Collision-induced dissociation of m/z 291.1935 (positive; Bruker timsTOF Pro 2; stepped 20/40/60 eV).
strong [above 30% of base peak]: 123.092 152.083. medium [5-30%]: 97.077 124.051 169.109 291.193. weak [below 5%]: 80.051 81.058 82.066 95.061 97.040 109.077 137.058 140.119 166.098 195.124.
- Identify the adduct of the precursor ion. [M+H]+
- Determine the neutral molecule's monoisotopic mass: 290.1855
- Major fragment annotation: 169.109 C7H13N4O+; 152.083 C7H10N3O+; 124.051 C5H6N3O+; 123.092 C7H11N2+; 97.077 C5H9N2+
- If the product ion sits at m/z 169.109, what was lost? C7H10N2
- Formula: C14H22N6O
- What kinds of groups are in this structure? urea; pyrazole
- Identify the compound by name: 1-[1-(1,5-dimethyl-1H-pyrazol-4-yl)ethyl]-3-(3-ethyl-1-methyl-1H-pyrazol-4-yl)urea
- Compound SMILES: CCc1nn(C)cc1NC(=O)NC(C)c1cnn(C)c1C
